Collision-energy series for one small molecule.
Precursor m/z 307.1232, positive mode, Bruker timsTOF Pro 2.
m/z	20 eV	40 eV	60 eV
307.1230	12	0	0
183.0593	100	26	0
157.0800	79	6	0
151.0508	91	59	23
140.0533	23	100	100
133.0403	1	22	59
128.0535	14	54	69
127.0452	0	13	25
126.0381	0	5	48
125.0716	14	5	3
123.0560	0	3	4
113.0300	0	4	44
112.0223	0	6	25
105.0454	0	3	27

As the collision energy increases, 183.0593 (C8H11N2OS+) gives way to 140.0533 (C7H10NS+) as the dominant ion.
ADDUCT	[M+H]+
FRAGMENTS	183.0593 C8H11N2OS+, 157.0800 C7H13N2S+, 151.0508 C7H7N2O2+, 140.0533 C7H10NS+, 133.0403 C7H5N2O+, 128.0535 C6H10NS+, 127.0452 C6H9NS+, 126.0381 C6H8NS+
FORMULA	C14H18N4O2S
SMILES	N(C(=O)NCC(C)c1nc(C)cs1)c1c[nH]c(=O)c(C)c1
